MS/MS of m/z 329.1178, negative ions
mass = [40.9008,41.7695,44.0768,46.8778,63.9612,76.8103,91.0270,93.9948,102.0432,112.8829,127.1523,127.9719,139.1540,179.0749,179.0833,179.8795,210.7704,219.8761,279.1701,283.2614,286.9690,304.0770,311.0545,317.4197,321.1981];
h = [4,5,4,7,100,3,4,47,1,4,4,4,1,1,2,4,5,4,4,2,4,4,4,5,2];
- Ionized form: [M-H]-
- Formulas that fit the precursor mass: C14H22N2O5S (+0.4 ppm), C14H19FN2O6 (+7.2 ppm), C16H20F2O5 (-8.5 ppm), C23H16F2 (+9.3 ppm); 66 CHNOPSFCl formulas within 10 ppm
- Best-fit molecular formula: C14H22N2O5S
- To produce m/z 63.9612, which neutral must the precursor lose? C14H21N2O3
- Output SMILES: C1(C)(C)CC(NC(=O)c2ccc(S(=O)(=O)NC)o2)C(C)(C)O1
- Identity: 5-(methylsulfamoyl)-N-(2,2,5,5-tetramethyloxolan-3-yl)furan-2-carboxamide
- Instrument: Bruker timsTOF Pro 2
- Collision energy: 60 eV
- Collision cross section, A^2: 185.0
